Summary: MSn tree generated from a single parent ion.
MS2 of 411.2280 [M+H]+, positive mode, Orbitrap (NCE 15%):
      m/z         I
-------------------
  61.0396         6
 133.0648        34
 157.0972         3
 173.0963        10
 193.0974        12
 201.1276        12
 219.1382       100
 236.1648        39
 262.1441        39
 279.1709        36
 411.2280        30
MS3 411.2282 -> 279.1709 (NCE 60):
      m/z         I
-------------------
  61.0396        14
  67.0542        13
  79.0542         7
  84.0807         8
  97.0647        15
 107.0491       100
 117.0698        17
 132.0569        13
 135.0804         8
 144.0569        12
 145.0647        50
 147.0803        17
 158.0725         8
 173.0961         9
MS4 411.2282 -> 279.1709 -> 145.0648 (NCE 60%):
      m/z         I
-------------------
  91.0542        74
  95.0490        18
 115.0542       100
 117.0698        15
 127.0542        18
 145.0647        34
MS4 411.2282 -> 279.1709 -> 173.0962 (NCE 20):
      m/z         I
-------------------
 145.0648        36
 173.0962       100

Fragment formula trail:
C24H31N2O4+ -(C9H8O)-> C15H23N2O3+ -(C5H14N2O2)-> C10H9O+
C24H31N2O4+ -(C9H8O)-> C15H23N2O3+ -(C3H10N2O2)-> C12H13O+
1. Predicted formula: C24H30N2O4
2. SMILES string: CCOc1ccc(C2(CNC(=O)NC3CCc4c(O)cccc43)CCOCC2)cc1
